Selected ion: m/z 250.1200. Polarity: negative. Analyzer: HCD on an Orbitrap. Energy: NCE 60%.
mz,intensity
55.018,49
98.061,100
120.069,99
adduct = [M-H]-
formula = C12H17N3O3
fragments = 120.069 C7H8N2-; 98.061 C5H8NO-; 55.018 C3H3O-
smiles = CCN1C(=O)CC(C(=O)O)C1c1cnn(C)c1C
